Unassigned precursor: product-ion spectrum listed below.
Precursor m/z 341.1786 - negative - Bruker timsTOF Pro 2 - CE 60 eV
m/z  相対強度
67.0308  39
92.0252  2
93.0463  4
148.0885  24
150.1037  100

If [M-H]- is correct, the neutral compound is 341.1786 + 1.0073 = 342.1859 Da.
Mass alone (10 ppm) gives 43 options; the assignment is C19H23FN4O, error +0.8 ppm, RDBE 10.
Reading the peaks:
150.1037 C8H12N3-, loss of C11H10FNO
148.0885 C8H10N3-, loss of C11H12FNO
93.0463 C5H5N2-, loss of C14H17FN2O
Substructures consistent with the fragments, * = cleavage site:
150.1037 *N1CCCCC1c1cc[nH]n1
148.0885 *N1CCCCC1c1cc[nH]n1
93.0463 *CC(*)c1cc[nH]n1
We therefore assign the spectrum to O=C(NCC1(c2cccc(F)c2)CC1)N1CCCCC1c1cc[nH]n1, a compound of formula C19H23FN4O.
